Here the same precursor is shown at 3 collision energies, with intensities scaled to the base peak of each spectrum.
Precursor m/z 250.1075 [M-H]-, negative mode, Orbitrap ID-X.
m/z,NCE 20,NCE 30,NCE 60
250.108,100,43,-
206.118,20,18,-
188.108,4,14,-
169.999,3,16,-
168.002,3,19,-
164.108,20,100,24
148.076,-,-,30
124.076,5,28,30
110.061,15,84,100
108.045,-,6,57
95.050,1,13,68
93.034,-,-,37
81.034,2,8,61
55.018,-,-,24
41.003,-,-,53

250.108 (C13H16NO4-) rules the low-energy spectrum, and 110.061 (C6H8NO-) rules the high-energy one.
{"fragments": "206.118 C12H16NO2-; 188.108 C12H14NO-; 164.108 C10H14NO-; 148.076 C9H10NO-; 124.076 C7H10NO-; 110.061 C6H8NO-; 108.045 C6H6NO-; 95.050 C6H7O-", "formula": "C13H17NO4", "smiles": "Cc1cc(C)c(C(=O)N2CCCCC2C(=O)O)o1"}
